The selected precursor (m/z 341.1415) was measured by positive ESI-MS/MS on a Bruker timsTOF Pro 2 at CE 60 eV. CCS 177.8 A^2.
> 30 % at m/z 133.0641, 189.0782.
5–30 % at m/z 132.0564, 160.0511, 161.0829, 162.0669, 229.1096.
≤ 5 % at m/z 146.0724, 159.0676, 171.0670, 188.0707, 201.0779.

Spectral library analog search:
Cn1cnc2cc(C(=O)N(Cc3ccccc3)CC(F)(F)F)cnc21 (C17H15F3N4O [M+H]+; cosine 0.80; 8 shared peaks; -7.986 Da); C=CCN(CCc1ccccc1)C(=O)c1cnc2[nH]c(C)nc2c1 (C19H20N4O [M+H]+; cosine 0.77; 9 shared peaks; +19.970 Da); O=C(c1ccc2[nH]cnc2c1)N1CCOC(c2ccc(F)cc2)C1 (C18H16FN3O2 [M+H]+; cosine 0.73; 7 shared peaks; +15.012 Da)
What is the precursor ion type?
[M+H]+
Candidate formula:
C18H17FN4O2
Precursor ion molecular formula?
C18H18FN4O2+
Best-matching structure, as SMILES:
Cn1cnc2cc(C(=O)N3CCC(Oc4ccc(F)cc4)C3)cnc21
